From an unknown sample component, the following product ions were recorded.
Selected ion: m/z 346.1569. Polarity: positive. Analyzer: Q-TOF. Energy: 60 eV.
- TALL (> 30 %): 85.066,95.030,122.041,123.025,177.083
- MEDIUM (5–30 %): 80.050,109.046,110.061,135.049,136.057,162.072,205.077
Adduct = [M+H]+
Formula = C18H20FN3O3
Smiles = COC1(C(=O)N2CC(C)(c3nnc(-c4cccc(F)c4)o3)C2)CCC1
